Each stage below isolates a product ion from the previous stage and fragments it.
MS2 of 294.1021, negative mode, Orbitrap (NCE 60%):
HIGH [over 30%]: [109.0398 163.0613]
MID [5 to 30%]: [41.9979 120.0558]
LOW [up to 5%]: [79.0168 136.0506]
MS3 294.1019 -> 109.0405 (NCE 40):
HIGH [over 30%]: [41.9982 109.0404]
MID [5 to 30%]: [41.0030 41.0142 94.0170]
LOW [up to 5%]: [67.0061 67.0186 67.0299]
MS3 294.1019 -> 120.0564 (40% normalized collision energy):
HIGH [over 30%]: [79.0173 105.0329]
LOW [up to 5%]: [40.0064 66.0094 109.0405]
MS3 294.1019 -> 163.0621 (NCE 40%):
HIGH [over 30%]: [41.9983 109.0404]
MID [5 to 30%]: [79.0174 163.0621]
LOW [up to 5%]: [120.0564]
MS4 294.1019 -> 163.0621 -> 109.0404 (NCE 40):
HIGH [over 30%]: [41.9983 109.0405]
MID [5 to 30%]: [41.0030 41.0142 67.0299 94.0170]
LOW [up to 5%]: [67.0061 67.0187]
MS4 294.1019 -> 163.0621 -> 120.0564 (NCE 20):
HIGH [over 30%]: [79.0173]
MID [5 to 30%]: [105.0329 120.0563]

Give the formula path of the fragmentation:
C12H16N5O2S- -(C7H11N3OS)-> C5H5N2O-
C12H16N5O2S- -(C6H10N2O2S)-> C6H6N3-
ADDUCT: [M-H]-
FORMULA: C12H17N5O2S
SMILES: c1(CNc2nc(C(C)(C)OC)ns2)nc(C)cc(=O)[nH]1
